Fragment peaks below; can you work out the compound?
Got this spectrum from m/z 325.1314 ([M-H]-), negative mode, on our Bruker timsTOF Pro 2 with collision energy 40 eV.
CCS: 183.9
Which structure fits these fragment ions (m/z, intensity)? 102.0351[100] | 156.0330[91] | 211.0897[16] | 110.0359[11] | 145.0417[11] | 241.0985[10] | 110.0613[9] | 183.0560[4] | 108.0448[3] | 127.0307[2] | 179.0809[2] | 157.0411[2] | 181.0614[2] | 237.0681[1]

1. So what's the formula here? C17H18N4O3
2. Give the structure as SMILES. Cc1noc(C(NC(=O)c2cccc(C#N)c2)C2CCOCC2)n1
